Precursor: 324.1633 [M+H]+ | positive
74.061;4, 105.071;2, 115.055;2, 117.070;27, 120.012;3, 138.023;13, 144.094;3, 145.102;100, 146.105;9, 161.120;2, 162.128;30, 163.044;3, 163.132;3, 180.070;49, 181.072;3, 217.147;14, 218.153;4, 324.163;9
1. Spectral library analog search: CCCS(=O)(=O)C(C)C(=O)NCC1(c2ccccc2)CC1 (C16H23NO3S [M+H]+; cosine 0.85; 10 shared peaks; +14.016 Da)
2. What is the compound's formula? C17H25NO3S
3. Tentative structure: c1cccc(C2(CNC(=O)C(C)S(=O)(=O)C(C)C)CC2)c1C
4. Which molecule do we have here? N-{[1-(2-methylphenyl)cyclopropyl]methyl}-2-(propane-2-sulfonyl)propanamide
5. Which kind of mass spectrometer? Bruker timsTOF Pro 2
6. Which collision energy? 20 eV
7. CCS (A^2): 175.2
